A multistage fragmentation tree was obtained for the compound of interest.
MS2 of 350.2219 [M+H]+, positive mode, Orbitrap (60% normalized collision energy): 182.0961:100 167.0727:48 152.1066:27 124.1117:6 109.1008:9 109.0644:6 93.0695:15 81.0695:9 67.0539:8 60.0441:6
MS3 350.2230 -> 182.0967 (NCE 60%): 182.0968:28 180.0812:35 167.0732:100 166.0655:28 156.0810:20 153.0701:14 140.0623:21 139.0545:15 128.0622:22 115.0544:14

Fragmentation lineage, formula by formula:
C22H28N3O+ -(C9H16N2O)-> C13H12N+
FORMULA: C22H27N3O
SMILES: CC(NC(=O)CC1CC2CCC(C1)N2)c1ccc(-c2ccncc2)cc1
